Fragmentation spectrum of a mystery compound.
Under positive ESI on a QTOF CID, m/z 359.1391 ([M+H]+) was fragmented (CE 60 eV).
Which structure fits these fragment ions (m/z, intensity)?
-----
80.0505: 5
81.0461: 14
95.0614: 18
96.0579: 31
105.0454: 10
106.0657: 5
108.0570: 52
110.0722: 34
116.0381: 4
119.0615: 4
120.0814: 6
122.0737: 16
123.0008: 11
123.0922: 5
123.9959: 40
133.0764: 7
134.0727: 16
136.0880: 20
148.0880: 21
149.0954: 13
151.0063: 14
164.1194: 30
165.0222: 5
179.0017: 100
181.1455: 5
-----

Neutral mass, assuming [M+H]+: 359.1391 - 1.0073 = 358.1318 Da.
Elemental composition C17H19ClN6O (+2.6 ppm, RDBE 11), picked from 92 formulas within 10 ppm.
Working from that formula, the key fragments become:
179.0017 C8H4ClN2O+, loss of C9H16N4
151.0063 C7H4ClN2+, loss of C10H16N4O
110.0722 C5H8N3+, loss of C12H12ClN3O
96.0579 C4H6N3+, loss of C13H14ClN3O
95.0614 C5H7N2+, loss of C12H13ClN4O
Fragment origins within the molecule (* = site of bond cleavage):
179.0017 *C(=O)c1n[nH]c2ccc(Cl)cc12
151.0063 *c1n[nH]c2ccc(Cl)cc12
96.0579 *N(*)c1ccnn1C
95.0614 *NC1CCCN(*)C1
What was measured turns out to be Cn1nccc1N1CCCC(NC(=O)c2n[nH]c3ccc(Cl)cc23)C1, i.e. C17H19ClN6O.
